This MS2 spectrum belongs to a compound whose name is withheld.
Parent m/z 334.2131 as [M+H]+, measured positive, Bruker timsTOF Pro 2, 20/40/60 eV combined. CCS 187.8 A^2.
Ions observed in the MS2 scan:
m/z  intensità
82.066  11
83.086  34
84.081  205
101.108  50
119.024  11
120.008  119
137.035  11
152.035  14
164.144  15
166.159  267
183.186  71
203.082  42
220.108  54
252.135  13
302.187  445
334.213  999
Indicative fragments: 84.081 = tetrahydropyridinium (piperidine type). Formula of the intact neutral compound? C18H27N3O3. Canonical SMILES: COC(=O)c1ccc(C(=O)NC2CCN(C3CCCCC3)CC2)[nH]1.
